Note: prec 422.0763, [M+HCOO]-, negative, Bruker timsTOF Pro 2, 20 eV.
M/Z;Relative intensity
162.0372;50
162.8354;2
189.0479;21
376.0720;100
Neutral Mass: 377.0787
Formula: C18H11F4N3O2
Groups: amide; benzene ring; trifluoromethyl; aryl fluoride
Smiles: O=C(Nc1ccccc1C(F)(F)F)c1nn(-c2ccc(F)cc2)ccc1=O
